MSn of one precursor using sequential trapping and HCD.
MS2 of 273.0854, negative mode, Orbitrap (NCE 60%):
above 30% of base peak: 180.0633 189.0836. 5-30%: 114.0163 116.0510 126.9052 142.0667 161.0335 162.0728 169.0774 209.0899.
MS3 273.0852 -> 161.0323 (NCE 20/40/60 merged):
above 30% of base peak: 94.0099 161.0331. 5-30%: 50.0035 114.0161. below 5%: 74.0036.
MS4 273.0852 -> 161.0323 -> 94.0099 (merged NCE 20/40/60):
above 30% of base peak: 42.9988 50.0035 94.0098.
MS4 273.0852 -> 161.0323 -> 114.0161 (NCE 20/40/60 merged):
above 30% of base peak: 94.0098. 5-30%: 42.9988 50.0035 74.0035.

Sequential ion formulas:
C12H12F3N2O2- -(C6H8O2)-> C6H4F3N2- -(CH2FN)-> C5H2F2N-
Question: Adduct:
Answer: [M-H]-
Question: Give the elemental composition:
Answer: C12H13F3N2O2
Question: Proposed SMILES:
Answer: O=C(O)C1CCN(c2ccc(C(F)(F)F)cn2)CC1
